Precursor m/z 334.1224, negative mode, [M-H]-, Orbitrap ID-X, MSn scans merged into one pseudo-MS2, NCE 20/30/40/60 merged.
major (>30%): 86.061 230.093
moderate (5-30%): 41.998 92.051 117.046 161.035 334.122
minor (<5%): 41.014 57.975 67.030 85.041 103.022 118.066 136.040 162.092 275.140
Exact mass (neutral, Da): 335.1304
What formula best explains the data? C16H21N3O3S
Elemental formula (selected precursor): C16H20N3O3S-
What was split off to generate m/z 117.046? C9H15NO3S
Calculate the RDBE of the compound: 8
Which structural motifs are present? amide, aniline nitrogen, benzene ring, morpholine
Which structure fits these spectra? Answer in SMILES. CC(C)C(=O)NC(=S)Nc1ccccc1C(=O)N1CCOCC1
Known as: N-isobutyryl-N'-[2-(4-morpholinylcarbonyl)phenyl]thiourea
